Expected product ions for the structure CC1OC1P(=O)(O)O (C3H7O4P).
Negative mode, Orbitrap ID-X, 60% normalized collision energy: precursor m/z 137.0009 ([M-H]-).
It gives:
strong (>30%): 62.9636 [O2P-] 78.9584 [O3P-]
weak (<5%): 80.9741 [H2O3P-]
